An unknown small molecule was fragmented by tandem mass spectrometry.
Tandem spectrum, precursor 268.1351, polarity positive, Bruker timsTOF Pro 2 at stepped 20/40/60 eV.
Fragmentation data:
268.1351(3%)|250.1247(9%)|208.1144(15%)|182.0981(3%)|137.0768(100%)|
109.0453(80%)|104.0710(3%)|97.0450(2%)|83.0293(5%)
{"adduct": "[M+H]+", "neutral_mass": "267.1271", "precursor_ion": "C14H19FNO3+", "fragments": "250.1247 C14H17FNO2+; 208.1144 C12H15FNO+; 182.0981 C10H13FNO+; 137.0768 C9H10F+; 109.0453 C7H6F+", "neutral_losses": "H2O (water) to 250.1247, C2H4O2 (acetic acid) to 208.1144", "diagnostic_ions": "109.0453 = fluorobenzyl", "formula": "C14H18FNO3", "rdbe": "6", "groups": "carboxylic acid, amide, benzene ring, aryl fluoride", "name": "3-[2-(3-fluorophenyl)-2-methylpropanamido]butanoic acid", "smiles": "CC(CC(=O)O)NC(=O)C(C)(C)c1cccc(F)c1"}
